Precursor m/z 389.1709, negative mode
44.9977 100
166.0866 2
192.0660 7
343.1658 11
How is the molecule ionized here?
[M+HCOO]-
Top-ranked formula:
C19H24N2O4
RDBE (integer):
9
Best-matching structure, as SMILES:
COc1cccc(C(O)CNC(=O)NC(C)c2cccc(OC)c2)c1
Which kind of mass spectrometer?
Orbitrap ID-X
Collision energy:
20% (normalized)
